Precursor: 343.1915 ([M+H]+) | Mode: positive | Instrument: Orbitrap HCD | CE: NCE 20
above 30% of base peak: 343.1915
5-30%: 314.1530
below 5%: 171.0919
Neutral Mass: 342.1844
Precursor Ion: C22H23N4+
Fragments: 314.1530 C20H18N4+
Formula: C22H22N4
Rdbe: 14
Groups: benzene ring, pyridine
Smiles: CCn1c(=NN=c2ccc3ccccc3n2CC)ccc2ccccc21
